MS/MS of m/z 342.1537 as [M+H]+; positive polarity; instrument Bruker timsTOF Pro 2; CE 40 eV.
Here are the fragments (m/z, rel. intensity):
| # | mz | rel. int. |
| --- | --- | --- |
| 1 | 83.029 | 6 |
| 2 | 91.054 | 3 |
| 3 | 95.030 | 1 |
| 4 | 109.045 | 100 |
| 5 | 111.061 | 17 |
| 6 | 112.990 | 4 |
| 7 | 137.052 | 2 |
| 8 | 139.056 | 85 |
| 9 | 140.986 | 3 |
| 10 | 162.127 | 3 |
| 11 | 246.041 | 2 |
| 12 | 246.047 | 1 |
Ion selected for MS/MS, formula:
C17H25FNO3S+
State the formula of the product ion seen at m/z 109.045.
C7H6F+
Neutral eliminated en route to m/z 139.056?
C9H17NO2S
Hallmark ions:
109.045 = fluorobenzyl; 91.054 = benzyl/tropylium
State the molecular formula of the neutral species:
C17H24FNO3S
Predicted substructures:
amide; methoxy; benzene ring; aryl fluoride
Identity:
2-[(5-fluoro-2-methoxyphenyl)methanesulfinyl]-N-(4-methylcyclohexyl)acetamide
Deduced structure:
COc1ccc(F)cc1CS(=O)CC(=O)NC1CCC(C)CC1
